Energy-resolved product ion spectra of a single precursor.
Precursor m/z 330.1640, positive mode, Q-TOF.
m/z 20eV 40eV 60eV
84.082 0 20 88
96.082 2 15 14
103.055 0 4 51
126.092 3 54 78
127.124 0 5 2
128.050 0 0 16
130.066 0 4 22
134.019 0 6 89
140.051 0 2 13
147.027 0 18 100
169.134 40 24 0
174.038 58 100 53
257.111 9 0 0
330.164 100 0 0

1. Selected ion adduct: [M+H]+
2. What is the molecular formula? C18H23N3OS
3. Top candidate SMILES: CC(=O)N(C)C1CCN(Cc2ncc(-c3ccccc3)s2)CC1
